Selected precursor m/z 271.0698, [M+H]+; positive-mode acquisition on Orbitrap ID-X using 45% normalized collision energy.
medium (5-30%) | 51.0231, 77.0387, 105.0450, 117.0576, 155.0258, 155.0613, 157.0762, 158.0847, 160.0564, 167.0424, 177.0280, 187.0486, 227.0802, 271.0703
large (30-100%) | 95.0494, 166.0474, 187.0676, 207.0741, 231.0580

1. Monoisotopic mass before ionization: 270.0616
2. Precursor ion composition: C12H10F3N2O2+
3. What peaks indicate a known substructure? 77.0387 = phenyl
4. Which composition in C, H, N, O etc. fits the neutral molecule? C12H9F3N2O2
5. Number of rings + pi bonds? 8
6. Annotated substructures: carboxylic acid, benzene ring, pyrazole, trifluoromethyl
7. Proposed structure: Cc1nn(-c2ccccc2)c(C(F)(F)F)c1C(=O)O
8. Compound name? 3-methyl-1-phenyl-5-(trifluoromethyl)-1H-pyrazole-4-carboxylic acid
